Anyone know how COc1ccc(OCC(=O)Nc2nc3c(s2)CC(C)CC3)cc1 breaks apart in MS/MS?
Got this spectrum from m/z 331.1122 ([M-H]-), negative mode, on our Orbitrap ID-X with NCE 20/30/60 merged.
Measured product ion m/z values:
s (> 30 %): 108.021 [C6H4O2-],331.110 [C17H19N2O3S-]
m (5–30 %): 123.044 [C7H7O2-],167.064 [C8H11N2S-],166.056,168.048
